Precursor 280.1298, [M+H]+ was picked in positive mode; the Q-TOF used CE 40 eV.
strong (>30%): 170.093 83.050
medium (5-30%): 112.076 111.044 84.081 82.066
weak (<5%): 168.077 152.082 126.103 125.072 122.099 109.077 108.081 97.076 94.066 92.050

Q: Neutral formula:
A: C13H17N3O4
Q: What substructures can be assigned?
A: amide; piperidine
Q: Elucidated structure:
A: O=C(C1C2COCC21)N1CCC(c2n[nH]c(=O)o2)CC1
